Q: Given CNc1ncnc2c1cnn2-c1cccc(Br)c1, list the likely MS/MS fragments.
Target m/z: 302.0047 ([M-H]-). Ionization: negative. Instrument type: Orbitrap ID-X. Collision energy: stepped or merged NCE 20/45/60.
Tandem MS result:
# +++, above 30% of base peak
302.0046 [C12H9BrN5-] 78.9183 [Br-]
# ++, 5-30%
218.9557 65.0140 64.0062 79.0296
# +, below 5%
180.0435 285.9730 [C11H5BrN5-] 194.9557
